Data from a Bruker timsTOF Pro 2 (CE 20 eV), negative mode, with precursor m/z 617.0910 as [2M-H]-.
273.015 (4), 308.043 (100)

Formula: C14H15NO3S2
Rdbe: 8
